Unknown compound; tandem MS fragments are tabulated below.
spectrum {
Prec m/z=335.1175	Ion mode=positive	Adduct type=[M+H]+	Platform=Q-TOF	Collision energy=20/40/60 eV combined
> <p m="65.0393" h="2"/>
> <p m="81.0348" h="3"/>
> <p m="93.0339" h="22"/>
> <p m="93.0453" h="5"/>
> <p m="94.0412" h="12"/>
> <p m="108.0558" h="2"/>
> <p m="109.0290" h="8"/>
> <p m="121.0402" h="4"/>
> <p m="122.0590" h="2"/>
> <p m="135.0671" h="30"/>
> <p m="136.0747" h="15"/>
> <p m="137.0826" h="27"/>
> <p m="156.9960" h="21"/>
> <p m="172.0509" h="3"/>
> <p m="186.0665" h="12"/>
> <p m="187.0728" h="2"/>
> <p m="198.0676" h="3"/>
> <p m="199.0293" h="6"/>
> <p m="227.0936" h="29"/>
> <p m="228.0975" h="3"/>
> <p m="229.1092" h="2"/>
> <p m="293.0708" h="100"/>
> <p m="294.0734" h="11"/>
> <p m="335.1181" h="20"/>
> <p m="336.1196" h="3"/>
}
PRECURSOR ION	C15H19N4O3S+
FRAGMENTS	293.0708 C12H13N4O3S+; 156.9960 C6H5O3S+; 137.0826 C6H9N4+; 135.0671 C6H7N4+; 93.0339 C6H5O+
FORMULA	C15H18N4O3S
SMILES	Cc1c(C#N)c(NS(=O)(=O)c2ccc(OC(C)C)cc2)nn1C
